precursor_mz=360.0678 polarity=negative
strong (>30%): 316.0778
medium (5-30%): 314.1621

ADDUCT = [M-H]-
FORMULA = C15H20ClNO5S
SMILES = COCC1CCCN(S(=O)(=O)c2ccc(C(=O)O)c(Cl)c2)CC1
INSTRUMENT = Bruker timsTOF Pro 2
COLLISION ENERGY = stepped 20/40/60 eV
CCS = 187.7
